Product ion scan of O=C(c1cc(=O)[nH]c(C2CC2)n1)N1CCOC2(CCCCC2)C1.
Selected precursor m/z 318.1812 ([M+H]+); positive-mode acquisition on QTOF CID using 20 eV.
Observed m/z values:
mz <- c(318.182, 224.103, 206.093, 138.128, 181.062, 300.171, 95.086)
relInt <- c(999, 722, 304, 155, 113, 62, 58)
annotation <- c("C17H24N3O3+", "C10H14N3O3+", "C10H12N3O2+", "C9H16N+", NA, "C17H22N3O2+", "C7H11+")
Ion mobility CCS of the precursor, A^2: 180.7
